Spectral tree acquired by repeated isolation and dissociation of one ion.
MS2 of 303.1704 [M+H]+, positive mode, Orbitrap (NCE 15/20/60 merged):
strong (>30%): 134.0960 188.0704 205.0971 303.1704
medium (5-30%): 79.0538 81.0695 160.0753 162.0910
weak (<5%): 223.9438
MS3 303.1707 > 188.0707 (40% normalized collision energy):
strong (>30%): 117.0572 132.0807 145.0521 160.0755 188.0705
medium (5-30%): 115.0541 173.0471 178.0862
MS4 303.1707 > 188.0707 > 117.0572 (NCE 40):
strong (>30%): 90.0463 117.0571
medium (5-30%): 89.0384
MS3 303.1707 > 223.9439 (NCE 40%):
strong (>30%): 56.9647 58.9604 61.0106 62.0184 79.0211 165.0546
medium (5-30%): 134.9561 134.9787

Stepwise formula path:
C17H23N2O3+ -(C6H13NO)-> C11H10NO2+ -(C3H3O2)-> C8H7N+
{"formula": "C17H22N2O3", "smiles": "OC1CCC(NC(=O)c2ccc3c(c2)C(C)(C)C(=O)N3)CC1"}
